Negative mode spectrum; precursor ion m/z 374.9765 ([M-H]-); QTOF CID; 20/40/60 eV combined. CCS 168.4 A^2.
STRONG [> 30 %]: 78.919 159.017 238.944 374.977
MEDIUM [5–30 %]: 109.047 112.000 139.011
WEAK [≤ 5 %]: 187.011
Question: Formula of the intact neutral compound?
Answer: C14H9BrF4N2O
Question: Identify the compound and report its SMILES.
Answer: O=C(Cc1ccccc1F)Nc1ncc(C(F)(F)F)cc1Br
